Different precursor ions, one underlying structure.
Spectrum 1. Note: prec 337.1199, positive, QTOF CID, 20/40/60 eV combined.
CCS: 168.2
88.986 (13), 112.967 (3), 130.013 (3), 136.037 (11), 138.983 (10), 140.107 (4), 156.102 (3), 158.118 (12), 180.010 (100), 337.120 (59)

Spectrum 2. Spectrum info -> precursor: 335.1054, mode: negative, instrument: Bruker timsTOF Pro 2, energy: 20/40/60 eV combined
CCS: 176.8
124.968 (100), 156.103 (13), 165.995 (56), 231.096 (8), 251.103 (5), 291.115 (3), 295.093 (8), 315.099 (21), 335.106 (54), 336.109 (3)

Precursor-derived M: 336.1126 from 337.1199 as [M+H]+; 336.1127 from 335.1054 as [M-H]-.
Elemental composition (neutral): C14H19F3N2O2S. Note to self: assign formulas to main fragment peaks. from the [M+H]+ precursor, 180.010 C6H5F3NS+, 158.118 C8H16NO2+, 140.107 C8H14NO+. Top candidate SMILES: Cc1nc(C(F)(F)F)c(CN2C(C)CCC(C(=O)O)C2C)s1.
